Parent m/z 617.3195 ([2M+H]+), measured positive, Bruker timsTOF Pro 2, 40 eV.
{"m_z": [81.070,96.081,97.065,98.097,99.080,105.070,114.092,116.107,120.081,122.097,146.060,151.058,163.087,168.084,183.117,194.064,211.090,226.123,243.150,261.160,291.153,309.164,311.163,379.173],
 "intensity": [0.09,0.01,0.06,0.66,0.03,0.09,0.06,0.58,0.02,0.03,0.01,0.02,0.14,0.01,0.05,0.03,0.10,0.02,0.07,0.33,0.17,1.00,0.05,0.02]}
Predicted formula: C16H24N2O2S
rdbe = 6
Annotation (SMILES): CSCc1cccc(CNC(=O)NC2CCC(O)CC2)c1
